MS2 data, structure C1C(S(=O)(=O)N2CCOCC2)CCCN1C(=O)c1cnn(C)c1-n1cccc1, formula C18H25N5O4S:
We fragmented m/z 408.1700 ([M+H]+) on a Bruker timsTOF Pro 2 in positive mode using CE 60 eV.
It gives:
strong (>30%): 174.0666 [C9H8N3O+]
medium (5-30%): 92.0503 [C6H6N+] 119.0607
weak (<5%): 103.0424 104.0502 105.0458 146.0718 [C8H8N3+] 159.0431
CCS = 189.5
